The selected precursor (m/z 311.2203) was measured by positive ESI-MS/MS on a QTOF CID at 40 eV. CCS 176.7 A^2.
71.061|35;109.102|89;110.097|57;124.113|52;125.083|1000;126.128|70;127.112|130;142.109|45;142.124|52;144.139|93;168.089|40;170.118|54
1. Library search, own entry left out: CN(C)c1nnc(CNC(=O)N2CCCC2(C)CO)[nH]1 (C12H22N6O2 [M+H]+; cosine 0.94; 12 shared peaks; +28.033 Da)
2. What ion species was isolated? [M+H]+
3. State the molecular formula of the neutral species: C14H26N6O2
4. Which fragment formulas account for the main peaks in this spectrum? 170.118 C9H16NO2+; 144.139 C8H18NO+; 127.112 C8H15O+; 126.128 C8H16N+; 125.083 C5H9N4+; 124.113 C8H14N+; 110.097 C7H12N+; 109.102 C8H13+
5. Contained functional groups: alcohol, urea, pyrrolidine
6. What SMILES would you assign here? CCCC1(CO)CCCN1C(=O)NCc1nnc(N(C)C)[nH]1
